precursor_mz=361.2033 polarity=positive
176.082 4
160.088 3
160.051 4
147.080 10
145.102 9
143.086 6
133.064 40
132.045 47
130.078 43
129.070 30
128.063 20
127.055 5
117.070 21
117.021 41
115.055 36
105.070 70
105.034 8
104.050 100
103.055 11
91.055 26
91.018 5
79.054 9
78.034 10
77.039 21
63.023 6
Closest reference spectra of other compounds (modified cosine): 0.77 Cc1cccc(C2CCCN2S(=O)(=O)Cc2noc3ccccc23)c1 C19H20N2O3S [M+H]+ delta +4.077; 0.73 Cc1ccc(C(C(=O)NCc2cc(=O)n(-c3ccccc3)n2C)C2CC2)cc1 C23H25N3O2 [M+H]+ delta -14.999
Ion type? [M+H]+
Formulas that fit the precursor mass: C20H29N2O2P (-1.8 ppm), C22H24N4O (+2.8 ppm), C18H32O5S (-2.8 ppm), C11H24N10O4 (-6.0 ppm), C14H31F2N2O4P (-8.1 ppm); 48 CHNOPSFCl formulas within 10 ppm
Elemental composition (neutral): C22H24N4O
Annotated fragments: 130.078 C10H10+; 129.070 C10H9+; 115.055 C9H7+; 105.070 C8H9+; 104.050 C7H6N+
Class-specific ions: 91.055 = benzyl/tropylium, 77.039 = phenyl
Translate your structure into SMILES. Cc1ccccc1C1CC(N(C(=O)c2ccc3c(c2)nnn3C)C2CC2)C1
Instrument: Bruker timsTOF Pro 2
Which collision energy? 60 eV
Collision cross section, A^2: 195.0
